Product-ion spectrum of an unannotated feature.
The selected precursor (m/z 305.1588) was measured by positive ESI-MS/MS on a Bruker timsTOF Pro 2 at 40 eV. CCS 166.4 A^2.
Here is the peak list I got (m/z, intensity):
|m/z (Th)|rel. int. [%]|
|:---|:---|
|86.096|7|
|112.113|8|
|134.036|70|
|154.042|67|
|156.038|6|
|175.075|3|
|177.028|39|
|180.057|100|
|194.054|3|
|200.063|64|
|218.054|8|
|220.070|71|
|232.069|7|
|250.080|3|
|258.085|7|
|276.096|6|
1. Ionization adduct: [M+H]+
2. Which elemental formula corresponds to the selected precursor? C13H20F3N4O+
3. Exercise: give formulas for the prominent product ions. 220.070 C8H9F3N3O+; 200.063 C8H8F2N3O+; 180.057 C8H7FN3O+; 154.042 C6H5FN3O+; 134.036 C6H4N3O+
4. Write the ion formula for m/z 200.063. C8H8F2N3O+
5. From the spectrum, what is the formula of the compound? C13H19F3N4O
6. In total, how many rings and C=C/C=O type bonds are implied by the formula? 5
7. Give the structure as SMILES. Cn1ncc(C(=O)NCCN2CCCCC2)c1C(F)(F)F
